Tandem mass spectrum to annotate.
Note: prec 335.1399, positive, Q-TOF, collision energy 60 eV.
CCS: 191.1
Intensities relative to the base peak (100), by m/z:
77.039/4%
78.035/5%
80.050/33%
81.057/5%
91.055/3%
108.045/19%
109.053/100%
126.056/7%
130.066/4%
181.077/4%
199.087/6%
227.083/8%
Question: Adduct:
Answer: [M+H]+
Question: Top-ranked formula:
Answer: C20H18N2O3
Question: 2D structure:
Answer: Cc1ccc(Oc2ccc(NC(=O)c3ccn(C)c(=O)c3)cc2)cc1
